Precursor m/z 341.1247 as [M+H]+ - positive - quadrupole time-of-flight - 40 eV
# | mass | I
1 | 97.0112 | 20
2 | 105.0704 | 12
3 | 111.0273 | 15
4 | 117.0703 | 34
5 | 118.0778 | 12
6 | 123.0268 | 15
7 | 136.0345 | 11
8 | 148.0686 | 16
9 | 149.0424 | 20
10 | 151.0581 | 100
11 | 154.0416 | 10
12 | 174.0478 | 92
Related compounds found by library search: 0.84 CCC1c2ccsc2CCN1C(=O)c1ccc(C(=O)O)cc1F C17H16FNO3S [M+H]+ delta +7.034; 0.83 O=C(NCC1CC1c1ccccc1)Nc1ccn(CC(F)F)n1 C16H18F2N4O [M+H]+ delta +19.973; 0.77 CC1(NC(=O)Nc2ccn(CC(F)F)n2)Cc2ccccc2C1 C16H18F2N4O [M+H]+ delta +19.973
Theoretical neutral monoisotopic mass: 340.1169
Candidate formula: C15H18F2N4OS
From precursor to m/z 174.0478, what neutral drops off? C9H13NS
Can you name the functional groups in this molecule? urea, thiophene, pyrazole
Give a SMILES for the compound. N1(C(=O)Nc2ccn(CC(F)F)n2)CCc2sccc2C1CC
